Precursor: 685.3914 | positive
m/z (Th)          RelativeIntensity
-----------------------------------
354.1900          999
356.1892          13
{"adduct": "[2M+Na]+", "formula": "C17H25N5O2", "instrument": "Bruker timsTOF Pro 2", "collision_energy": "60 eV", "ccs": "263.9"}
